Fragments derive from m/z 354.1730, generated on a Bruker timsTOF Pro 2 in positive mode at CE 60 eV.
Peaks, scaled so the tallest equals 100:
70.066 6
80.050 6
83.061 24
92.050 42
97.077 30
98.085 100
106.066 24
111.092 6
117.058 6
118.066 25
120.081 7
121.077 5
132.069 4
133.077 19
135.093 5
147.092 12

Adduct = [M+H]+
Formula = C19H20FN5O
Smiles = Fc1ccc(-c2noc(CN3CCN(Cc4ccccn4)CC3)n2)cc1
Name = 1-{[3-(4-fluorophenyl)-1,2,4-oxadiazol-5-yl]methyl}-4-[(pyridin-2-yl)methyl]piperazine
